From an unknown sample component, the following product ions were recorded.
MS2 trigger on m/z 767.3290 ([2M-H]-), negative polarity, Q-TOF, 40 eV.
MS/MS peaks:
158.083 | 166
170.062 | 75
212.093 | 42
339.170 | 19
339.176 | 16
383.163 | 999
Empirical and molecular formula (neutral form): C21H24N2O5. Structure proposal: O=C(O)CN(C(=O)CCNC(=O)c1ccc2ccccc2c1)C1CCOCC1. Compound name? 2-{3-[(naphthalen-2-yl)formamido]-N-(oxan-4-yl)propanamido}acetic acid.
